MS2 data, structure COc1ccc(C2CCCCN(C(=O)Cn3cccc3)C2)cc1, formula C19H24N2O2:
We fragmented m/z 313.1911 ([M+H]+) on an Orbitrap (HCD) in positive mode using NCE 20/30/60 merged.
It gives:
intense (30-100%) at m/z 80.049 121.065 313.192.
moderate (5-30%) at m/z 79.054 81.070 137.071 147.080 189.128 205.134 239.144.
faint (0-5%) at m/z 87.055 91.054 94.065 125.071 161.097 268.170.
